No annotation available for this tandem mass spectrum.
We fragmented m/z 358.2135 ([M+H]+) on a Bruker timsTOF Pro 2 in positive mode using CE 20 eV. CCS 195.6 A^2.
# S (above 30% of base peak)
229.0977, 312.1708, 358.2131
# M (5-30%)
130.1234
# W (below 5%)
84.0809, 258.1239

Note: [M+H]+ assumed; M = 358.2135 - 1.0073 = 357.2062 Da.
Exam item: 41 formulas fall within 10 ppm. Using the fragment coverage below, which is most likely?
C13H27N9OS +0.8 ppm, 100%
C18H32NO4P -1.9 ppm, 100%
C19H32ClNO3 -2.4 ppm, 100%
C20H27N3O3 +2.7 ppm, 100%
Tied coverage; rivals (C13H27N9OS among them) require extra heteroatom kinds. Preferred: C20H27N3O3, +2.7 ppm, RDBE 9.
MS2 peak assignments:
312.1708 C18H22N3O2+, loss of ethanol (C2H6O)
229.0977 C13H13N2O2+, loss of C7H15NO
130.1234 C7H16NO+, loss of C13H12N2O2
84.0809 C5H10N+, loss of C15H18N2O3; tetrahydropyridinium (piperidine type)
Substructure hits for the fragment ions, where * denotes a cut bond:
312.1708 *C1CCN(C(=O)c2nn(-c3cccc(C(C)C)c3)cc2O)CC1
229.0977 *C(=O)c1nn(-c2cccc(C(C)C)c2)cc1O
130.1234 *N1CCC(OCC)CC1
84.0809 *C1CCN(*)CC1
Annotation: CCOC1CCN(C(=O)c2nn(-c3cccc(C(C)C)c3)cc2O)CC1, C20H27N3O3
